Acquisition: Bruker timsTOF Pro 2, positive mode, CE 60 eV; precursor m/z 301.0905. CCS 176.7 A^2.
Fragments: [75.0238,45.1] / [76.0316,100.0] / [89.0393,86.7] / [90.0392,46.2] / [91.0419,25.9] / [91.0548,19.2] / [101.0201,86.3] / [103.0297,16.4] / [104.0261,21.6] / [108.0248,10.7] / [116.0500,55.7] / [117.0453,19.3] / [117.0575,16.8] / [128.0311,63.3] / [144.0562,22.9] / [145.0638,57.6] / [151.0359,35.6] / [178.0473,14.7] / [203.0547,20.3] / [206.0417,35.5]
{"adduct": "[M+H]+", "formula": "C15H10F2N4O", "name": "N-(2,4-difluorophenyl)-3-(1H-1,2,3-triazol-1-yl)benzamide", "smiles": "O=C(Nc1ccc(F)cc1F)c1cccc(-n2ccnn2)c1"}
